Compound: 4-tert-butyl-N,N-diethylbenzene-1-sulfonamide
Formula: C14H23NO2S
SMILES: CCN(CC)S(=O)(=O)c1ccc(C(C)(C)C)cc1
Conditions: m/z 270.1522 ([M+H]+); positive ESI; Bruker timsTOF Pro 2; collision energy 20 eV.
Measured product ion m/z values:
    [72.081, 0.33]
    [105.070, 0.04]
    [133.102, 0.63]
    [197.064, 1.00]
    [199.061, 0.06]
    [242.120, 0.03]
    [270.153, 0.76]
CCS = 161.9
